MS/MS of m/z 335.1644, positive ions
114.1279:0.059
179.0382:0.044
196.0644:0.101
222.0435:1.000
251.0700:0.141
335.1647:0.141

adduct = [M+H]+
neutral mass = 334.1560
formula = C17H23ClN4O
precursor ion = C17H24ClN4O+
fragments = 251.0700 C11H12ClN4O+, 222.0435 C10H9ClN3O+, 196.0644 C9H11ClN3+, 179.0382 C9H8ClN2+, 114.1279 C7H16N+
smiles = Cn1c(CNC(=O)N2CC(C)(C)C2(C)C)nc2cccc(Cl)c21
instrument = Bruker timsTOF Pro 2
collision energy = 20 eV
ccs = 183.7
